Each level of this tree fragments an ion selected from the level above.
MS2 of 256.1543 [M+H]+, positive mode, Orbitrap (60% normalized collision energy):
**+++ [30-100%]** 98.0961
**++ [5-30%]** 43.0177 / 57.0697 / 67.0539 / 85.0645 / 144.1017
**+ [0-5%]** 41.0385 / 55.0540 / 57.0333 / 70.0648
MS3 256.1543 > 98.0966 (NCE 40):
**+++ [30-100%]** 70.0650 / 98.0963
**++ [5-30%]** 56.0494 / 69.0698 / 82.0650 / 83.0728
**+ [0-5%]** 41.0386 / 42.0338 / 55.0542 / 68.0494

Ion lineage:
C13H22NO4+ -(C7H10O4)-> C6H12N+
1. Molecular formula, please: C13H21NO4
2. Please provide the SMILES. CC1CCCN(C(=O)C2CCCOC2)C1C(=O)O
